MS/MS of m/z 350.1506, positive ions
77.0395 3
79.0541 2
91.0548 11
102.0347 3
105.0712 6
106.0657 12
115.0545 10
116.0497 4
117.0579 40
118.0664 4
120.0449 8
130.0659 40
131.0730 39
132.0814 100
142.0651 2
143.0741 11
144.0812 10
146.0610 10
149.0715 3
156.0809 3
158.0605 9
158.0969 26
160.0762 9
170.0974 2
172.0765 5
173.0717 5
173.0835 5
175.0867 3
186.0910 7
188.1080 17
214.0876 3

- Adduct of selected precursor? [M+H]+
- Give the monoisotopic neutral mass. 349.1426
- Formula: C20H19N3O3
- Assigned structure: c1ccc2c(c1C(N)=O)CCCN2C(=O)C(C)Oc1ccccc1C#N
- Instrument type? Bruker timsTOF Pro 2
- Energy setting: 60 eV
- CCS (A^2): 177.1
